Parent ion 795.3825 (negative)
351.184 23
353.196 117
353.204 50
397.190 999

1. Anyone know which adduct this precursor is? [2M-H]-
2. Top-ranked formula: C21H26N4O4
3. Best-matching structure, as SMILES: Cc1nn(C(C)C)cc1C(=O)Nc1cccc(C(=O)N2CCCCC2C(=O)O)c1
4. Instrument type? Bruker timsTOF Pro 2
5. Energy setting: stepped 20/40/60 eV
6. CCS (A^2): 273.9
